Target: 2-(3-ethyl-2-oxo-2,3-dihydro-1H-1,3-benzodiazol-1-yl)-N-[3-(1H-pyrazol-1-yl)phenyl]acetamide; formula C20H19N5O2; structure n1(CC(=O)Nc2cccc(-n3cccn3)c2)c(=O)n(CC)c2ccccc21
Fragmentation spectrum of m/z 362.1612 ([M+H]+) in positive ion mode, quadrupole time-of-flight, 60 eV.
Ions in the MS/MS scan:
m/z 92.050 [7] (C6H6N+) / 119.061 [100] (C7H7N2+) / 147.056 [41] (C8H7N2O+) / 147.092 [8] (C9H11N2+) / 175.087 [52] (C10H11N2O+)
CCS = 176.9
